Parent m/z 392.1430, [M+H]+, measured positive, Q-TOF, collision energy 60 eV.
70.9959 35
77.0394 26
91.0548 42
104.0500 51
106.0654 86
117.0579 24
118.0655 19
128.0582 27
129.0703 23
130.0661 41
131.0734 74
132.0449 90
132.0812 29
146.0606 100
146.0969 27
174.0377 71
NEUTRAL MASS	391.1354
FORMULA	C22H21N3O2S
FRAGMENTS	174.0377 C10H8NS+; 146.0606 C9H8NO+; 132.0449 C8H6NO+; 131.0734 C9H9N+; 106.0654 C7H8N+
SMILES	O=C(Cc1csc(-c2ccccc2)n1)NCc1cccc(NC(=O)C2CC2)c1
NAME	N-(3-{[2-(2-phenyl-1,3-thiazol-4-yl)acetamido]methyl}phenyl)cyclopropanecarboxamide
